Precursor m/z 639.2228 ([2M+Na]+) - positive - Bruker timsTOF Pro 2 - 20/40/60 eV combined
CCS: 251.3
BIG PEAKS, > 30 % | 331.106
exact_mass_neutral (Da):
308.1161
What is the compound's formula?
C18H16N2O3
Give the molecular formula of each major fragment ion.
331.106 C18H16N2NaO3+
